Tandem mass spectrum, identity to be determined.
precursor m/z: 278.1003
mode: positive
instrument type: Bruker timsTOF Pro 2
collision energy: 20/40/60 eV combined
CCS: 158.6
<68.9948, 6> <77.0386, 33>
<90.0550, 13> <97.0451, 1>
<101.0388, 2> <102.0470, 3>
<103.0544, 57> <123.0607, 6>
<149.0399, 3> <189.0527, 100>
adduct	[M+H]+
neutral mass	277.0926
fragments	189.0527 C9H8F3O+; 103.0544 C8H7+; 90.0550 C3H8NO2+; 77.0386 C6H5+; 68.9948 CF3+
formula	C12H14F3NO3
rdbe	5
name	2-methoxy-N-{1-[4-(trifluoromethoxy)phenyl]ethyl}acetamide
smiles	COCC(=O)NC(C)c1ccc(OC(F)(F)F)cc1
